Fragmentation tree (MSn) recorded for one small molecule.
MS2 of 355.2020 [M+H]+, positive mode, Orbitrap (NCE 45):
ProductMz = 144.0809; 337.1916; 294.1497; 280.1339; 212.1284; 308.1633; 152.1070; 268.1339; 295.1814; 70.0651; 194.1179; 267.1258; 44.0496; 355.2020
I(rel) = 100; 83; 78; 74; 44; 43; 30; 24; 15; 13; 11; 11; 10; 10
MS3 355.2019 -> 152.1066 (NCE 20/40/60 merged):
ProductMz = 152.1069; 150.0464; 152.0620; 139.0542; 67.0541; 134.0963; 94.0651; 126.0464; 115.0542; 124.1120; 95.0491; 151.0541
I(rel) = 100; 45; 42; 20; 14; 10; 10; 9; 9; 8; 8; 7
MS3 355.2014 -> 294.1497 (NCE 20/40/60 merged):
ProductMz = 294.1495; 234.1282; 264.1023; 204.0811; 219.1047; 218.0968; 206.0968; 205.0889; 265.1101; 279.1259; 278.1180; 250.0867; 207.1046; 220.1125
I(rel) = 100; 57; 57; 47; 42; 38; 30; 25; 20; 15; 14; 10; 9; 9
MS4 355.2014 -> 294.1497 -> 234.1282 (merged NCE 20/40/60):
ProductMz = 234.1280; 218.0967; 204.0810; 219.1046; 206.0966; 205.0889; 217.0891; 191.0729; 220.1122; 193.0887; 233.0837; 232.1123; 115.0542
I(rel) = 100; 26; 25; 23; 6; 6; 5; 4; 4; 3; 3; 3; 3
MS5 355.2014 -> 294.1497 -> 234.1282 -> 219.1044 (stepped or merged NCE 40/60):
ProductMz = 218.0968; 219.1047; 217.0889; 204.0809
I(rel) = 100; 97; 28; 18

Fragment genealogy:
C21H27N2O3+ -(C2H7NO)-> C19H20NO2+ -(C2H4O2)-> C17H16N+ -(CH3)-> C16H13N+
Q: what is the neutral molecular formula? C21H26N2O3
Name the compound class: Alkaloids and derivatives / Eburnan-type alkaloids
Name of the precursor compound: vincamine
Structural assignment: CCC12CCCN3CCc4c(n(c5ccccc45)C(O)(C(=O)OC)C1)C32
